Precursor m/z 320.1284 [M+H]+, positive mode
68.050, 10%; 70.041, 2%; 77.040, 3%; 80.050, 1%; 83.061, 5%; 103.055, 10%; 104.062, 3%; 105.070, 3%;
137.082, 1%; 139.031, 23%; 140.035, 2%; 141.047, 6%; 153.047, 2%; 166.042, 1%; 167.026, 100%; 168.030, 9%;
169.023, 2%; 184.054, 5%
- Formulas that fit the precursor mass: C15H18ClN5O (+3.6 ppm), C15H17F4NO2 (+5.0 ppm), C11H24Cl2FN3O2 (-5.8 ppm), C18H14FN5 (-6.9 ppm); 48 CHNOPSFCl formulas within 10 ppm
- Top-ranked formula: C15H18ClN5O
- What's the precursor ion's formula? C15H19ClN5O+
- Annotated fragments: 167.026 C9H8ClO+; 139.031 C8H8Cl+; 103.055 C8H7+
- Class-specific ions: 77.040 = phenyl
- Identify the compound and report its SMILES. Cc1cc(Cl)c(C(=O)NC2CNCC2n2ccnn2)cc1C
- MS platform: Bruker timsTOF Pro 2
- CE: 40 eV
- CCS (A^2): 175.6
